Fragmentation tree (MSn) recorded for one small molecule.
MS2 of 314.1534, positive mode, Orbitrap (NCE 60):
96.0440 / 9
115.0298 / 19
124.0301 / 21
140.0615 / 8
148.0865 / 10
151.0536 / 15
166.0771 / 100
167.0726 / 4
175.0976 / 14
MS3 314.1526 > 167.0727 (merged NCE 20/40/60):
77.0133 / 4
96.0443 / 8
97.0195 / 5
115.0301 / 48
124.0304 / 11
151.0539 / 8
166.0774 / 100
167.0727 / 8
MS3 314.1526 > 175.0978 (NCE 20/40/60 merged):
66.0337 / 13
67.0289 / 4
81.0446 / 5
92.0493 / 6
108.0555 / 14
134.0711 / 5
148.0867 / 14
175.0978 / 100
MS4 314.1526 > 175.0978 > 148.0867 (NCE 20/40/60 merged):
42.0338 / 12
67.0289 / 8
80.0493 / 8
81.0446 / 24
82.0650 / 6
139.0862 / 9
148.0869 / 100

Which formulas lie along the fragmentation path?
C15H17FN7+ -(C8H9N3)-> C7H8FN4+
C15H17FN7+ -(C6H6FN3)-> C9H11N4+ -(CHN)-> C8H10N3+
Name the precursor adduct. [M+H]+
Molecular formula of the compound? C15H16FN7
Proposed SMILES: Cc1cc(N2CCN(c3ncc(F)cn3)CC2)n2nccc2n1
